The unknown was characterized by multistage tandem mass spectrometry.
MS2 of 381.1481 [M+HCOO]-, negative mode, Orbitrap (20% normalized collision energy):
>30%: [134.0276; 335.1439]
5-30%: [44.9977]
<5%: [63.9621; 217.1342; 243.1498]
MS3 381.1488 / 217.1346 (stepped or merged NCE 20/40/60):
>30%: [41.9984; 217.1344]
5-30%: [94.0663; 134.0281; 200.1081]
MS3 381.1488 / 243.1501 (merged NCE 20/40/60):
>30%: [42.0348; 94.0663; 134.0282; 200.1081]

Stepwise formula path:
C18H25N2O5S-, minus C5H8O4S gives C13H17N2O-
C18H25N2O5S-, minus C3H6O4S gives C15H19N2O-
Assigned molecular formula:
C17H24N2O3S
Give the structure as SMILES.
O=C(NC(c1ccccc1)C1CCCC1)N1CCS(=O)(=O)CC1
